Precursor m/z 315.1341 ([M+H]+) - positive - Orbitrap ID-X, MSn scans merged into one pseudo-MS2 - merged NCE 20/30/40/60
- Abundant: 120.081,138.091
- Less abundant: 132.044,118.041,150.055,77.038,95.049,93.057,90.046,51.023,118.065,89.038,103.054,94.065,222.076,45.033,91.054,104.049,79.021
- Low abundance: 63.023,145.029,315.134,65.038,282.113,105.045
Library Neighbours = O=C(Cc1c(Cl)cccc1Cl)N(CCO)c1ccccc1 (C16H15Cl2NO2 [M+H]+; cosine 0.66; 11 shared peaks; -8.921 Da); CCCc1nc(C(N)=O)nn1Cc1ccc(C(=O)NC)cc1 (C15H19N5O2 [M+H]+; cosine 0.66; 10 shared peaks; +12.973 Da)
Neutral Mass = 314.1267
Formula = C17H18N2O4
Fragments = 138.091 C8H12NO+; 132.044 C8H6NO+; 120.081 C8H10N+
Diagnostic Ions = 77.038 = phenyl
Class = Benzene and substituted derivatives / Phenylacetamides
Name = HPOB
Smiles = O=C(NO)c1ccc(CC(=O)N(CCO)c2ccccc2)cc1
